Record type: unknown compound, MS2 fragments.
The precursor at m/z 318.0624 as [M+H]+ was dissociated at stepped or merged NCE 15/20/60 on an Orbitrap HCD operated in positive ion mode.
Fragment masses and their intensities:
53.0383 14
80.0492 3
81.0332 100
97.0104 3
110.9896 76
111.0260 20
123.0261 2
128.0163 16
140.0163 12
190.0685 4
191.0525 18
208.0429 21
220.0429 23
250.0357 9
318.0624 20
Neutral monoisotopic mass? 317.0544. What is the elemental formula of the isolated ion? C16H16NO2S2+. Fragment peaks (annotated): 220.0429 C11H10NO2S+, 208.0429 C10H10NO2S+, 111.0260 C6H7S+, 110.9896 C5H3OS+, 81.0332 C5H5O+. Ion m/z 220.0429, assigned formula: C11H10NO2S+. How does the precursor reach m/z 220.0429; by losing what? C5H6S. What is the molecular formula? C16H15NO2S2. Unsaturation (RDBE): 10. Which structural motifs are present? amide; furan; thiophene. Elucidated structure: O=C(c1cccs1)N(CCc1cccs1)Cc1ccoc1.
